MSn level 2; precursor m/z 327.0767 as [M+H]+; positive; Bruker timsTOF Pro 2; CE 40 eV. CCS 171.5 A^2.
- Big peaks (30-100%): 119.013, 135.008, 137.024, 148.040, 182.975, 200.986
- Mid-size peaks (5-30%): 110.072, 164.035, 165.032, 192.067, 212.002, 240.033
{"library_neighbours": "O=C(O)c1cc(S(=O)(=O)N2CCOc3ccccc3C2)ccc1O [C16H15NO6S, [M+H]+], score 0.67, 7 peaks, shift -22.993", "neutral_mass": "326.0685", "candidate_formulas": "C10H8F2N8O3 (+2.1 ppm), C12H14N4O5S (+2.9 ppm), C15H16FO5P (-7.7 ppm), C16H6N8O (+9.1 ppm); 89 CHNOPSFCl formulas within 10 ppm", "formula": "C12H14N4O5S", "smiles": "O=C(O)c1cc(S(=O)(=O)NCCCn2cncn2)ccc1O"}
